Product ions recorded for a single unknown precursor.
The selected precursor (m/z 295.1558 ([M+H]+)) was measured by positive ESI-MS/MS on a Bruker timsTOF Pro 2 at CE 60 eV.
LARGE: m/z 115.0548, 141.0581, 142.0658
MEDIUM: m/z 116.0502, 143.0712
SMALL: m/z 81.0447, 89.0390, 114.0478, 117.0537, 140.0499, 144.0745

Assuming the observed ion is [M+H]+, M is 295.1558 - 1.0073 = 294.1485 Da.
21 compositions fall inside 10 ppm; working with C17H18N4O (+1.6 ppm; RDBE 11).
Subformula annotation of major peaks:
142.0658 C10H8N+, loss of C7H11N3O
141.0581 C10H7N+, loss of C7H12N3O
140.0499 C10H6N+, loss of C7H13N3O
Structural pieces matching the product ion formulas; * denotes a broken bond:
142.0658 *Cc1ccc2ncccc2c1
141.0581 *Cc1ccc2ncccc2c1
140.0499 *Cc1ccc2ncccc2c1
Everything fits (1R,2R,3S)-2-(1H-pyrazol-1-yl)-3-{[(quinolin-6-yl)methyl]amino}cyclobutan-1-ol, C17H18N4O, SMILES c1ccn(C2C(O)CC2NCc2ccc3ncccc3c2)n1.
